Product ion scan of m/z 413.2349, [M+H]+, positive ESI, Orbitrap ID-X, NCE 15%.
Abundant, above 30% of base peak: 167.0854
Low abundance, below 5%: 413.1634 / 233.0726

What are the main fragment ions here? 167.0854 C13H11+
Interpret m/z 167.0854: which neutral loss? C13H18N4O
Which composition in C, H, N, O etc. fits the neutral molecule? C26H28N4O
Functional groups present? amide; tertiary amine; benzene ring; piperazine; pyrimidine
Structural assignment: Cc1cc(C(=O)N2CCN(C(c3ccccc3)c3ccccc3)CC2)nc(C2CC2)n1
